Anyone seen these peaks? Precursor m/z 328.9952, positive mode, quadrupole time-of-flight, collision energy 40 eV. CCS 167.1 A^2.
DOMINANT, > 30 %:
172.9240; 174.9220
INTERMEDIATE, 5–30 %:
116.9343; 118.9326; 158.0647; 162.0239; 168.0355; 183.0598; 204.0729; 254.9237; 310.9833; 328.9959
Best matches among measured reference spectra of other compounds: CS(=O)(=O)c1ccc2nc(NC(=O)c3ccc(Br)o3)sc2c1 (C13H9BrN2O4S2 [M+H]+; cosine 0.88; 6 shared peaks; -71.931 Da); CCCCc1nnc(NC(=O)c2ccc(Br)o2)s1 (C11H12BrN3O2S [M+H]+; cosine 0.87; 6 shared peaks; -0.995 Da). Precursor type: [M+H]+. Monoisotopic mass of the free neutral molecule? 327.9881. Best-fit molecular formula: C12H13BrN2O2S. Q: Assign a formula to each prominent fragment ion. 310.9833 C12H12BrN2OS+, 204.0729 C11H12N2S+, 183.0598 C8H11N2OS+, 172.9240 C5H2BrO2+, 116.9343 C3H2Br+. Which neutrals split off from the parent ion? H2O (water) to 310.9833. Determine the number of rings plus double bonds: 7. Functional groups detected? amide, furan, thiazole, aryl bromide. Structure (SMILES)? c1cc(Br)oc1C(=O)Nc1nc(C(C)(C)C)cs1.
